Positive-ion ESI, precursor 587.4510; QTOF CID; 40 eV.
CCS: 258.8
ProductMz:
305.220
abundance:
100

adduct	[2M+Na]+
formula	C16H30N2O2
fragments	305.220 C16H30N2NaO2+
